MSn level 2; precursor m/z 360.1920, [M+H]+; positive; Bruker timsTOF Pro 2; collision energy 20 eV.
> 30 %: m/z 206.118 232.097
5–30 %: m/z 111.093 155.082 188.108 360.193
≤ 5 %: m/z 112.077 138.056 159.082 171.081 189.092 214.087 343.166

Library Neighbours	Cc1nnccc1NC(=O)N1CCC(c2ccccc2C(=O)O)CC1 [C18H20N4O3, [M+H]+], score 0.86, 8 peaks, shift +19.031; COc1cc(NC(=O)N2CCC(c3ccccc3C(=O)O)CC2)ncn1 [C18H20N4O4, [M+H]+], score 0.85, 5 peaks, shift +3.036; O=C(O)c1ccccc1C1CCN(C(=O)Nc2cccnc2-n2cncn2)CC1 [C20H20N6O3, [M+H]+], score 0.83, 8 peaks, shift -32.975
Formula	C19H25N3O4
Fragments	232.097 C13H14NO3+, 206.118 C12H16NO2+, 155.082 C7H11N2O2+
Smiles	NC(=O)C1CCC(NC(=O)N2CCC(c3ccccc3C(=O)O)CC2)C1
